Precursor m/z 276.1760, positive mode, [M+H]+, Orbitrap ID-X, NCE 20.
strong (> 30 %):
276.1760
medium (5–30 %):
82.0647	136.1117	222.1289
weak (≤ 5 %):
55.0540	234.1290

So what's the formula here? C17H22FNO. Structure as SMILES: C(C(=O)c1ccc(F)cc1)C1CCN(CC2CC2)CC1.
